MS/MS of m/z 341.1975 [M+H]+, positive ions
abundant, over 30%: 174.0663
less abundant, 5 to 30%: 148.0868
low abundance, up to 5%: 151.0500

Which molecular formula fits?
C19H24N4O2
What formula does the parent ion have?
C19H25N4O2+
Fragment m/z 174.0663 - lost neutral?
C10H17NO
What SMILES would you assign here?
Cc1cc(NC(=O)NC2C3CCOC3C23CCCC3)cn2ccnc12
Instrument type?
Orbitrap ID-X
CE:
NCE 60
